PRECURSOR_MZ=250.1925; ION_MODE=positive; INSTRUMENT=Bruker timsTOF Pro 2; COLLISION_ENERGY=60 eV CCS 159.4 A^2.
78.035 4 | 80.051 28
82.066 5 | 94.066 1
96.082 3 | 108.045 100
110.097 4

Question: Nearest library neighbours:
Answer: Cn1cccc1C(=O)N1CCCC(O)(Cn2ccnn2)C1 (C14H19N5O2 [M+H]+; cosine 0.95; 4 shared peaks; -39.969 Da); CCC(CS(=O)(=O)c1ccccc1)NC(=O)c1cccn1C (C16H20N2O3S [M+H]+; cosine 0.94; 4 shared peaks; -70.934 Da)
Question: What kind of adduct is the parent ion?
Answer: [M+H]+
Question: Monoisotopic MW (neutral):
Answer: 249.1841
Question: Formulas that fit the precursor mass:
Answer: C11H24FN3O2 (-0.1 ppm), C13H28ClNO (-2.9 ppm), C14H23N3O (+4.5 ppm), C11H27N3OS (-9.1 ppm); 5 CHNOPSFCl formulas within 10 ppm
Question: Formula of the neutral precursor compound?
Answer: C14H23N3O
Question: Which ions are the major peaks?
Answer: 110.097 C7H12N+; 108.045 C6H6NO+; 82.066 C5H8N+; 80.051 C5H6N+; 78.035 C5H4N+
Question: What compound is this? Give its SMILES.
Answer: CN(C)C1CC(NC(=O)c2cccn2C)C1(C)C
